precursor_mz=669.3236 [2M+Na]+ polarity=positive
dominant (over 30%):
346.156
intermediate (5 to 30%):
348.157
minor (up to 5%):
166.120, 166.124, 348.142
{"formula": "C16H25N3O2S", "smiles": "CC(C)C1OCCC1CNC(=O)NC(c1nccs1)C1CC1", "name": "1-[cyclopropyl(1,3-thiazol-2-yl)methyl]-3-{[2-(propan-2-yl)oxolan-3-yl]methyl}urea", "instrument": "Bruker timsTOF Pro 2", "collision_energy": "20/40/60 eV combined", "ccs": "259.6"}
